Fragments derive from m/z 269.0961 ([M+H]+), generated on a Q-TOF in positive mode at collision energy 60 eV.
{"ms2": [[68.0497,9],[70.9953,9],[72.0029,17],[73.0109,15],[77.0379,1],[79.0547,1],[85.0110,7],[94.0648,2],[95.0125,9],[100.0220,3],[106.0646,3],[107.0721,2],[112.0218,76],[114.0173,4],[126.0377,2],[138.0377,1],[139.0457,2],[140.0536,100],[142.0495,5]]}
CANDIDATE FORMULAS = C12H13F5O (+0.6 ppm), C12H16N2O3S (+2.5 ppm), C7H17ClN6OS (+5.7 ppm), C14H17ClO3 (+8.2 ppm), C12H19ClF2S (+9.0 ppm); 28 CHNOPSFCl formulas within 10 ppm
FORMULA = C12H16N2O3S
SMILES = Cc1csc(CCCNC(=O)C2(C(=O)O)CC2)n1
NAME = 1-{[3-(4-methyl-1,3-thiazol-2-yl)propyl]carbamoyl}cyclopropane-1-carboxylic acid
